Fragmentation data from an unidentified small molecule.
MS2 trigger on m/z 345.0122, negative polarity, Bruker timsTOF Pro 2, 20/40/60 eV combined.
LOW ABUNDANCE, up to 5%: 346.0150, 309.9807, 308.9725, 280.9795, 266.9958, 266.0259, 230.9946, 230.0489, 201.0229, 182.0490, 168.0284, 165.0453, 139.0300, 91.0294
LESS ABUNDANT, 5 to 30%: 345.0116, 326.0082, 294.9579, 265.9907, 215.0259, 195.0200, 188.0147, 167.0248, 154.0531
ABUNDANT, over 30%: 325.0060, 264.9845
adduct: [M-H]-
neutral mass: 346.0190
precursor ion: C13H11ClFN2O4S-
fragments: 325.0060 C13H10ClN2O4S-, 294.9579 C11H4ClN2O4S-, 264.9845 C11H6ClN2O2S-
neutral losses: FH (hydrogen fluoride) to 325.0060
formula: C13H12ClFN2O4S
rdbe: 8
groups: methoxy; aniline nitrogen; sulfonamide; benzene ring; pyridine; aryl fluoride; aryl chloride
smiles: COc1cc(F)c(S(=O)(=O)Nc2ncccc2Cl)cc1OC
